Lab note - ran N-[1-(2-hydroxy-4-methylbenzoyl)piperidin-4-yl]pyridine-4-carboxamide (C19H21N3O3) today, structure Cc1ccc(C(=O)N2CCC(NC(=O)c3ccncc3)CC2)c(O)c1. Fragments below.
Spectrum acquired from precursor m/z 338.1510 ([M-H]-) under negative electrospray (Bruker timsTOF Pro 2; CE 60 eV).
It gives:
ABUNDANT (above 30% of base peak): 78.036 [C5H4N-] | LESS ABUNDANT (5-30%): 105.035 [C7H5O-],107.050 [C7H7O-],132.045 [C8H6NO-],204.114 [C11H14N3O-] | LOW ABUNDANCE (below 5%): 106.041,150.056 [C8H8NO2-]
